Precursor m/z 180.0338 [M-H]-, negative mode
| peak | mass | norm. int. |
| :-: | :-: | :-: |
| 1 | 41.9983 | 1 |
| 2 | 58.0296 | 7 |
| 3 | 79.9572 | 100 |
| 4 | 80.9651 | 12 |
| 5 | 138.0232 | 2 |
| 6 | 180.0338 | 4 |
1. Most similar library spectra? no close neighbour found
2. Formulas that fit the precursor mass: C5H11NO4S (+1.1 ppm), C8H8ClN3 (+2.2 ppm), C4H9FN3O2P (-3.1 ppm), C5H9ClFN3O (-4.1 ppm)
3. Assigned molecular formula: C5H11NO4S
4. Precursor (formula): C5H10NO4S-
5. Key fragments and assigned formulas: 80.9651 HO3S-, 79.9572 O3S-, 58.0296 C2H4NO-
6. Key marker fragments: 79.9572 = SO3 radical anion
7. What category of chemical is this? Organic acids and derivatives > Organic sulfonic acids and derivatives > Organosulfonic acids and derivatives
8. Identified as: Acamprosate
9. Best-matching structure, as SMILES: CC(=O)NCCCS(=O)(=O)O
10. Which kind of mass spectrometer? Orbitrap ID-X
11. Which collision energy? 45% (normalized)
